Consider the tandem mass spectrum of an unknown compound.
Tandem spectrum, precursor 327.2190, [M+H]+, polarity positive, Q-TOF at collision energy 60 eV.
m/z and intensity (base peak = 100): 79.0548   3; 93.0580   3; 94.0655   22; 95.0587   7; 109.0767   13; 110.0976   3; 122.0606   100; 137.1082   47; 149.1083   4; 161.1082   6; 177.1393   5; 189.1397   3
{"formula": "C19H26N4O", "smiles": "COc1ccc(CN2CCCC2c2nc3c(n2C)CCCC3)cn1"}
